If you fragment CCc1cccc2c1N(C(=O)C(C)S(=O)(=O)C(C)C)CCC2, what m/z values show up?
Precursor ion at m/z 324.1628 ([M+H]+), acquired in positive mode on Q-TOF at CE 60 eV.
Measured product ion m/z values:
mz:216.139 int:120 <C14H18NO+>
mz:202.123 int:134 <C13H16NO+>
mz:188.108 int:999 <C12H14NO+>
mz:187.100 int:90 <C12H13NO+>
mz:186.092 int:66 <C12H12NO+>
mz:173.084 int:550 <C11H11NO+>
mz:172.077 int:84 <C11H10NO+>
mz:170.097 int:171 <C12H12N+>
mz:160.113 int:449 <C11H14N+>
mz:160.077 int:500 <C10H10NO+>
mz:147.069 int:72 <C9H9NO+>
mz:146.097 int:329 <C10H12N+>
mz:145.089 int:71 <C10H11N+>
mz:144.082 int:86 <C10H10N+>
mz:134.097 int:243 <C9H12N+>
mz:132.082 int:944 <C9H10N+>
mz:131.074 int:161 <C9H9N+>
mz:130.066 int:118 <C9H8N+>
mz:119.074 int:78 <C8H9N+>
mz:117.059 int:249
